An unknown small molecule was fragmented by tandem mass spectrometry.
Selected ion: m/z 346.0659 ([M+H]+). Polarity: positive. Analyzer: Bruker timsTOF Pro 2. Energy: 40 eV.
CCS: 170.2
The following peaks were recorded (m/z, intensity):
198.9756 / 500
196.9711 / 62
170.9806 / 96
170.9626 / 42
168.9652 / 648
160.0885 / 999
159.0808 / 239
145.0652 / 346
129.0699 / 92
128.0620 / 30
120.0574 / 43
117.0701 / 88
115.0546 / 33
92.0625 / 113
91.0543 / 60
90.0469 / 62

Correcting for [M+H]+, the parent compound comes out at 346.0659 - 1.0073 = 345.0586 Da.
Elemental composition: C14H20BrNO4, +3.1 ppm, RDBE 5.
Diagnostic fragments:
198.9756 C8H8BrO+, loss of C6H13NO3
170.9806 C7H8Br+, loss of C7H13NO4
168.9652 C7H6Br+, loss of C7H15NO4
160.0885 C11H12O+, loss of C3H9BrNO3
159.0808 C11H11O+, loss of C3H10BrNO3
145.0652 C10H9O+, loss of C4H12BrNO3
92.0625 C7H8+, loss of C7H13BrNO4
Candidate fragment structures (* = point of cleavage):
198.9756 *Cc1cc(Br)ccc1OC
170.9806 *Cc1cc(Br)ccc1*
168.9652 *Cc1cc(Br)ccc1*
Result: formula C14H20BrNO4, SMILES C(NC(=O)COC)C(CO)Cc1cc(Br)ccc1OC
